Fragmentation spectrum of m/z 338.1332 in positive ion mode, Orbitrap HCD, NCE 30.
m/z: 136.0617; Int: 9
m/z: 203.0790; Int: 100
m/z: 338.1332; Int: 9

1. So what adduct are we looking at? [M+H]+
2. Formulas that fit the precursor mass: C14H14F3N7 (-1.1 ppm), C11H21ClFN7S (+2.2 ppm), C11H15N9O4 (+3.6 ppm), C9H23ClF2N5O2P (+3.9 ppm), C18H21ClFNO2 (+4.3 ppm); 29 CHNOPSFCl formulas within 5 ppm
3. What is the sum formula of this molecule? C14H14F3N7
4. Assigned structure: FC(F)(F)c1nc(CNc2ncnc3nc[nH]c23)c2n1CCCC2
5. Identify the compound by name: N-{[3-(trifluoromethyl)-5H,6H,7H,8H-imidazo[1,5-a]pyridin-1-yl]methyl}-7H-purin-6-amine
